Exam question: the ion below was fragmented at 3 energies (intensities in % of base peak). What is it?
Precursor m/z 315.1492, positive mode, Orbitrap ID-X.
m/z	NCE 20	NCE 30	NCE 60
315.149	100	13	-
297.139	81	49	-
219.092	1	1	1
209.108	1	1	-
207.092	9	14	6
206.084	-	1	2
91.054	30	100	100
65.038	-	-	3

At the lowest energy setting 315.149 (C21H19N2O+) is the base peak; at the highest, 91.054 (C7H7+) is.
Adduct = [M+H]+
Formula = C21H18N2O
Smiles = OC(c1ccccc1)c1nc2ccccc2n1Cc1ccccc1
